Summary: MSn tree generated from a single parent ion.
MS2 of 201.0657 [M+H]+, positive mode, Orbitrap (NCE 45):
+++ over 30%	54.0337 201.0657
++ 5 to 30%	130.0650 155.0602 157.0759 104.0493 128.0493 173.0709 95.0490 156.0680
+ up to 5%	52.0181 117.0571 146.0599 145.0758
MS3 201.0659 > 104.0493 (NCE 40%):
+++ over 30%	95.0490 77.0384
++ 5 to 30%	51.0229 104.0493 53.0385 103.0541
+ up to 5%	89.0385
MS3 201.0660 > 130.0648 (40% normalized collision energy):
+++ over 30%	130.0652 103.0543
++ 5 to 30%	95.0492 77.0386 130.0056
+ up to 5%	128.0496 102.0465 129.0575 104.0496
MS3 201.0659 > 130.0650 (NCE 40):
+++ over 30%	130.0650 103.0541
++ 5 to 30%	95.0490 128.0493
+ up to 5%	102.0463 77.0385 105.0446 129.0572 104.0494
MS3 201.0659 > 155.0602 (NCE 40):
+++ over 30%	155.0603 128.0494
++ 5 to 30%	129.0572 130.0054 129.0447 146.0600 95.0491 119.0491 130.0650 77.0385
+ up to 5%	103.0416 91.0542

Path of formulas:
C11H9N2O2+ -(CH2O2)-> C10H7N2+
What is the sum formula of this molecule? C11H8N2O2. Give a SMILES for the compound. O=C(O)c1cnnc(-c2ccccc2)c1.
